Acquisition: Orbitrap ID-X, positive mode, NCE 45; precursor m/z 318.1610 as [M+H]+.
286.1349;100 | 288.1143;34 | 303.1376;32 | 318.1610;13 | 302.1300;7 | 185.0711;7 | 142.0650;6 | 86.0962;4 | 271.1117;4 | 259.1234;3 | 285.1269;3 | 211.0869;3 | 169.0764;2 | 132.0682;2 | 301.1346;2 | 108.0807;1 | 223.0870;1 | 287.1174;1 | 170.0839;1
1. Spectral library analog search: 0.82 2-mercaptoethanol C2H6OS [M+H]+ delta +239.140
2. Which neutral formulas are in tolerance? C8H22F2N7O2P (-1.1 ppm), C20H19N3O (+2.9 ppm), C11H26Cl2FN5 (-3.8 ppm); 16 CHNOPSFCl formulas within 5 ppm
3. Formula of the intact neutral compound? C20H19N3O
4. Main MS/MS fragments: 303.1376 C19H17N3O+; 302.1300 C19H16N3O+; 288.1143 C18H14N3O+; 286.1349 C19H16N3+; 285.1269 C19H15N3+
5. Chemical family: Substituted pyrroles
6. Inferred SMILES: COc1cc(=C2C=c3ccccc3=N2)[nH]c1=Cc1[nH]c(C)cc1C
7. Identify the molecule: Obatoclax
